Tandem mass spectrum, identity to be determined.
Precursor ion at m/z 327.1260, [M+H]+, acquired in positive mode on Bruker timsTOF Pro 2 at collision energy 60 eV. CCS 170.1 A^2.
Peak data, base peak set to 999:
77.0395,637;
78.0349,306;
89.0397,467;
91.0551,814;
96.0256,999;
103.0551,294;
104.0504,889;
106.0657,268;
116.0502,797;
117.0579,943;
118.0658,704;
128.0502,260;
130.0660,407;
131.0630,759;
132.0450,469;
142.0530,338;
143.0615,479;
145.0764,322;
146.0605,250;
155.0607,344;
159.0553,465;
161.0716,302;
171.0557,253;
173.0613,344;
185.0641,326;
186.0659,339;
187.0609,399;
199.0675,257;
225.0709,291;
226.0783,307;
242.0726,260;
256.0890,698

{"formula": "C17H15FN4O2", "groups": "amide, pyridine, aryl fluoride", "smiles": "c1(C(=O)N(C)c2ncccc2F)cc(C2CC2)nc2onc(C)c12"}
